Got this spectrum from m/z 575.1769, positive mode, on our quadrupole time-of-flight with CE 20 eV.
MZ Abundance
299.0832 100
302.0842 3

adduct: [2M+Na]+
neutral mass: 276.0932
formula: C14H16N2O2S
